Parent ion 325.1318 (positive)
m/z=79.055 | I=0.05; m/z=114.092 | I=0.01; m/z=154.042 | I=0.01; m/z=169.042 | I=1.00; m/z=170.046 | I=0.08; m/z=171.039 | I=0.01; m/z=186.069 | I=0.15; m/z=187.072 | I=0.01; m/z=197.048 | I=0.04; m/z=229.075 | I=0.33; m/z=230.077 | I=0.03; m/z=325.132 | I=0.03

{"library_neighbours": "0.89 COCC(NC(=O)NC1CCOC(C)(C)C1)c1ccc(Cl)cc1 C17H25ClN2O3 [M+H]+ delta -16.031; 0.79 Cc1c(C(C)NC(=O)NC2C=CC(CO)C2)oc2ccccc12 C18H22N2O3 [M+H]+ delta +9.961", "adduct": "[M+H]+", "candidate_formulas": "C13H24O7S (+0.8 ppm), C16H21ClN2O3 (+1.4 ppm), C9H18ClFN8O2 (+6.2 ppm); 49 CHNOPSFCl formulas within 10 ppm", "formula": "C16H21ClN2O3", "fragments": "229.075 C10H14ClN2O2+, 197.048 C9H10ClN2O+, 186.069 C9H13ClNO+, 169.042 C9H10ClO+, 79.055 C6H7+", "groups": "alcohol, methoxy, urea, benzene ring, aryl chloride", "smiles": "COCC(NC(=O)NC1C=CC(CO)C1)c1ccc(Cl)cc1", "instrument": "Bruker timsTOF Pro 2", "collision_energy": "20 eV", "ccs": "179.3"}
